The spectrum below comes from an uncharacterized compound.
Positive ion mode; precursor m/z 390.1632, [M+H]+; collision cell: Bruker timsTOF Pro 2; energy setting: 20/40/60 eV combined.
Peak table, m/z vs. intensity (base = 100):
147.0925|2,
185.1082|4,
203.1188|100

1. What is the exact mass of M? 389.1551
2. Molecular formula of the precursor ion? C20H22F2N3O3+
3. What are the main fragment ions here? 185.1082 C9H14FN2O+
4. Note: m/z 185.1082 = C9H14FN2O+
5. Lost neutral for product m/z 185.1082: C11H8FNO2
6. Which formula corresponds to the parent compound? C20H21F2N3O3
7. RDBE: 11
8. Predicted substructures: amide; lactam; aniline nitrogen; benzene ring
9. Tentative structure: CC(Nc1cccc(N2CCCC2=O)c1)C(=O)Nc1ccccc1OC(F)F
